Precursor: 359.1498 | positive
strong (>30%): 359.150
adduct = [M+H]+
formula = C21H18N4O2
rdbe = 15
instrument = Orbitrap ID-X
collision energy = NCE 20
